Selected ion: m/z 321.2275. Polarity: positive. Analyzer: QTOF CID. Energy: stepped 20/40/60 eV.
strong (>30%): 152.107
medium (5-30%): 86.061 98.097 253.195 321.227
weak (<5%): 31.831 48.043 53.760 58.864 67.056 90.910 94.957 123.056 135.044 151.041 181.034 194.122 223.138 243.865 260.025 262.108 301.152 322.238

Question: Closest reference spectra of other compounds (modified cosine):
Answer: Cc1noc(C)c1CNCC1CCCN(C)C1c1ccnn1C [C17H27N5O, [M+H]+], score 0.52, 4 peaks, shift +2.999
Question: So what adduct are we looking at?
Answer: [M+H]+
Question: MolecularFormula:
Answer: C17H28N4O2
Question: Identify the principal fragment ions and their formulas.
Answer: 152.107 C9H14NO+, 123.056 C6H7N2O+, 98.097 C6H12N+, 86.061 C4H8NO+
Question: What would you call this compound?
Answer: N-[(1R,2S)-2-(3-methoxypyrrolidin-1-yl)cyclopentyl]-N-methyl-3-(1H-pyrazol-1-yl)propanamide
Question: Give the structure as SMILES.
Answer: COC1CCN(C2CCCC2N(C)C(=O)CCn2cccn2)C1
